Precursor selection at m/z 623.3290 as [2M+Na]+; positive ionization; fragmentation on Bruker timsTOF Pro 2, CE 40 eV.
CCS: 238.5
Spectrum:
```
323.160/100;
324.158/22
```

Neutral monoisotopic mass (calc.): 300.1699
What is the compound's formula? C15H20N6O
Which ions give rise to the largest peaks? 323.160 C15H20N6NaO+
Double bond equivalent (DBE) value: 9
